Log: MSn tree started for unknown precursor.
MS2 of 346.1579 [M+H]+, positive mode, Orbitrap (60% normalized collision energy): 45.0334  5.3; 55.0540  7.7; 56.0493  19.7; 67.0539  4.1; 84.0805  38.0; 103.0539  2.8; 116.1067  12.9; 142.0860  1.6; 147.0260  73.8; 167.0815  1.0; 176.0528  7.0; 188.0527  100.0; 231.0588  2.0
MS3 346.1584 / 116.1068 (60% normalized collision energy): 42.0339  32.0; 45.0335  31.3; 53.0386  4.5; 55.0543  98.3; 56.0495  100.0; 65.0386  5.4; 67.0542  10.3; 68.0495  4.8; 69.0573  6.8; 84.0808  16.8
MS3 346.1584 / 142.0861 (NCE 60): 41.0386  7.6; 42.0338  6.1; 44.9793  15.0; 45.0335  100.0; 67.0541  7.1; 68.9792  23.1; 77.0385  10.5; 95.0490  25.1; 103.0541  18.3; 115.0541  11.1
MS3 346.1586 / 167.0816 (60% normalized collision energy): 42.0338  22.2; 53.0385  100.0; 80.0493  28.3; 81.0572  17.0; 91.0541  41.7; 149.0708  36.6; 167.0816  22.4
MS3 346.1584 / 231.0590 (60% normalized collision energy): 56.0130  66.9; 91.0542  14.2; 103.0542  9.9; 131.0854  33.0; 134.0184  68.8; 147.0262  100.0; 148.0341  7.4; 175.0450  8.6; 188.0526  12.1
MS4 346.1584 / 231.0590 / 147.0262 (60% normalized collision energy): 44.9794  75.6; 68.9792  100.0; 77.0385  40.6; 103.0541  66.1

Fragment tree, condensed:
C18H24N3O2S+, minus C12H10N2OS gives C6H14NO+
C18H24N3O2S+, minus C11H12N2S gives C7H12NO2+
C18H24N3O2S+, minus C6H13NO gives C12H11N2OS+
formula	C18H23N3O2S
smiles	COCC1CCN(C(=O)NCc2ccc(-c3csc(C)n3)cc2)C1
